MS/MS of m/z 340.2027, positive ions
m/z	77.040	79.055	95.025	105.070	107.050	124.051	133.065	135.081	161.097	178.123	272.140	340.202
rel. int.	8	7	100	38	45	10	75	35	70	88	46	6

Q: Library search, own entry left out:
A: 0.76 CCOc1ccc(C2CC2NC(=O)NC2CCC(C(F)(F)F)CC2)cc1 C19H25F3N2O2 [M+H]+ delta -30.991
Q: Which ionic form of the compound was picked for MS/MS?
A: [M+H]+
Q: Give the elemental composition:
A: C20H25N3O2
Q: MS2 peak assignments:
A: 272.140 C15H18N3O2+, 178.123 C11H16NO+, 161.097 C11H13O+, 133.065 C9H9O+, 95.025 C4H3N2O+
Q: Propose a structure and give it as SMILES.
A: n1ccc(C(=O)NC2CC2c2ccc(OCC)cc2)n1C1CCCC1
Q: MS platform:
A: Bruker timsTOF Pro 2
Q: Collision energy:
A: stepped 20/40/60 eV
Q: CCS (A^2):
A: 197.6
